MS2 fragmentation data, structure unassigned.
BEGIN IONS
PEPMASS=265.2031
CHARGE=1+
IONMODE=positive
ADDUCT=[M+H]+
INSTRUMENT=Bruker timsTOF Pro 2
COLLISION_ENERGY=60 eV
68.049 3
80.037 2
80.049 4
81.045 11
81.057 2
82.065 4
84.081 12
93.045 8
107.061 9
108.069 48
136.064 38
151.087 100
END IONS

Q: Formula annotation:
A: C14H24N4O
Q: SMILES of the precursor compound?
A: CNC1CCCN(C(=O)c2cc(C(C)C)n(C)n2)C1
